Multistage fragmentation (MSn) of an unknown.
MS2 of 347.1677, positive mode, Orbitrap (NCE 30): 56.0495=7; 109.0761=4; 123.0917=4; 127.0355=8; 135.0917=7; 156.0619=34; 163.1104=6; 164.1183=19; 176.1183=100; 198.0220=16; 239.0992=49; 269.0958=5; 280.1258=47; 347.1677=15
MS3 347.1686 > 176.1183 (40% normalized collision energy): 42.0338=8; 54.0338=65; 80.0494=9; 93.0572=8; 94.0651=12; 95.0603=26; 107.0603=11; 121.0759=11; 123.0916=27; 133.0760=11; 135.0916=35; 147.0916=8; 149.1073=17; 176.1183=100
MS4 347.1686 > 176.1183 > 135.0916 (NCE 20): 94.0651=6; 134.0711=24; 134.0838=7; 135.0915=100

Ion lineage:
C18H21F2N4O+ -(C8H7F2NO)-> C10H14N3+ -(C2H3N)-> C8H11N2+
Adduct	[M+H]+
Formula	C18H20F2N4O
Smiles	O=C(CN1CCn2nc(C3CC3)cc2C1)NCc1cc(F)cc(F)c1
